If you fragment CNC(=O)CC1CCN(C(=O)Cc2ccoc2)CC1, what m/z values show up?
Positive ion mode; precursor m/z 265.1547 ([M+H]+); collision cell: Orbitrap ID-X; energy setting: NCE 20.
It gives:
81.033 | 4 C5H5O+
82.065 | 2 C5H8N+
109.028 | 16 C6H5O2+
121.065 | 3 C8H9O+
126.091 | 56 C7H12NO+
139.123 | 3 C8H15N2+
140.107 | 2 C8H14NO+
157.133 | 100 C8H17N2O+
183.113 | 4 C9H15N2O2+
265.155 | 57 C14H21N2O3+
